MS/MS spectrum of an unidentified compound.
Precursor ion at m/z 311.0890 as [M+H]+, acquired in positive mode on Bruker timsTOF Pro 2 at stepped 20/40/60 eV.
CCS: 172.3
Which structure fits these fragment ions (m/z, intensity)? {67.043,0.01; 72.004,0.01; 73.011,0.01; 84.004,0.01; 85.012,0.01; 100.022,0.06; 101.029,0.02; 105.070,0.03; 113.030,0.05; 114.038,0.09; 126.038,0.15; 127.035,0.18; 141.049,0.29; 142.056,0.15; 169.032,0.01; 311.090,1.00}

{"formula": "C14H18N2O2S2", "smiles": "c1(CNS(=O)(=O)c2cc(C)ccc2C)sc(C)nc1C"}
